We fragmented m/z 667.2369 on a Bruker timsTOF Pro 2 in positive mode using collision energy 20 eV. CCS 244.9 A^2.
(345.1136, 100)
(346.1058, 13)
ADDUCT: [2M+Na]+
NEUTRAL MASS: 322.1241
FORMULA: C15H16F2N4O2
